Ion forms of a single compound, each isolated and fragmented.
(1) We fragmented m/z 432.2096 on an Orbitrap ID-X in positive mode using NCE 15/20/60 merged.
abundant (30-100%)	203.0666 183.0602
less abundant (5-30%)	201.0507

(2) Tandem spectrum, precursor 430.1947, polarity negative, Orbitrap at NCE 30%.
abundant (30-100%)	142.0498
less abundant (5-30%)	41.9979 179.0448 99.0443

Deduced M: 431.2023 from 432.2096 as [M+H]+, 431.2020 from 430.1947 as [M-H]-.
Q: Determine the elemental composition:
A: C23H27F2N3O3
Q: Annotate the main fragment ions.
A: from the [M+H]+ precursor, 203.0666 C13H9F2+, 201.0507 C13H7F2+, 183.0602 C13H8F+
Q: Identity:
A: N-({4-[bis(4-fluorophenyl)methyl]piperazin-1-yl}carbonyl)-L-valine
Q: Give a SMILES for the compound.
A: CC(C)C(NC(=O)N1CCN(C(c2ccc(F)cc2)c2ccc(F)cc2)CC1)C(=O)O
